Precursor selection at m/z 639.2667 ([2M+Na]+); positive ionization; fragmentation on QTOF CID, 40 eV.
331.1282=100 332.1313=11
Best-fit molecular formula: C16H16N6O.
